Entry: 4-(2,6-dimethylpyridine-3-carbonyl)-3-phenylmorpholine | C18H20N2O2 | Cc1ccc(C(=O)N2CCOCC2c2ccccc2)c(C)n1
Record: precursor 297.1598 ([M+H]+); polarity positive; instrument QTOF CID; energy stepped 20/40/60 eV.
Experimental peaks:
strong (>30%): 106.0659 [C7H8N+] 134.0609 [C8H8NO+] 136.0766 [C8H10NO+] 297.1604 [C18H21N2O2+]
medium (5-30%): 77.0390 [C6H5+] 79.0545 [C6H7+] 108.0814 [C7H10N+] 121.0894 [C8H11N+]
weak (<5%): 91.0423 [C6H5N+] 93.0580 [C6H7N+]
